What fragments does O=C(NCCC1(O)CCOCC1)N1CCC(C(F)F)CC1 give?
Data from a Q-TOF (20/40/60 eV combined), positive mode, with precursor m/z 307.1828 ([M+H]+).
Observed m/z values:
77.039:5 79.055:10 99.061:11 100.056:16 120.063:4 136.094:6 162.073:100 179.100:11 191.100:30 259.162:5 271.162:10 289.173:45
